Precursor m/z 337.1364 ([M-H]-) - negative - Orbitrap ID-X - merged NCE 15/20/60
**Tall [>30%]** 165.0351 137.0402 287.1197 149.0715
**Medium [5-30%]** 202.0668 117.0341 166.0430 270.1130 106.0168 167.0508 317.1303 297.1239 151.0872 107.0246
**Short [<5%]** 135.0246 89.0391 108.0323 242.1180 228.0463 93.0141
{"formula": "C17H20F2N2O3", "fragments": "287.1197 C16H16FN2O2-, 202.0668 C12H9FNO-, 149.0715 C8H9N2O-, 137.0402 C8H6FO-, 106.0168 C5H2N2O-", "smiles": "CC(C)N1C(=O)CCC1C(=O)NC1(c2c(F)cccc2F)COC1", "name": "(2S)-N-[3-(2,6-difluorophenyl)oxetan-3-yl]-5-oxo-1-(propan-2-yl)pyrrolidine-2-carboxamide"}
